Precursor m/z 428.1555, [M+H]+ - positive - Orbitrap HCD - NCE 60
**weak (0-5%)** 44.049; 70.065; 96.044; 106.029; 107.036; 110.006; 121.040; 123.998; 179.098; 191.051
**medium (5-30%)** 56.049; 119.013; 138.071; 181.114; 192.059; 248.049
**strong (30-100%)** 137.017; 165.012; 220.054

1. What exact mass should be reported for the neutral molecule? 427.1478
2. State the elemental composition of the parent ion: C21H23FN5O2S+
3. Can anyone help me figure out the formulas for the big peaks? 248.049 C11H10N3O2S+, 220.054 C10H10N3OS+, 192.059 C9H10N3S+, 181.114 C10H14FN2+, 165.012 C7H5N2OS+, 138.071 C8H9FN+, 137.017 C6H5N2S+, 56.049 C3H6N+
4. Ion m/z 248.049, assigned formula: C11H10N3O2S+
5. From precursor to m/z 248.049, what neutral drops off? C10H13FN2
6. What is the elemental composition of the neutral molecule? C21H22FN5O2S
7. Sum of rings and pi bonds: 13
8. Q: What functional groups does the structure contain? phenol; tertiary amine; aniline nitrogen; benzene ring; piperazine; furan; thiazole
9. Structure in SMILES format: CCc1nc2sc(C(c3ccco3)N3CCN(c4ccccc4F)CC3)c(O)n2n1
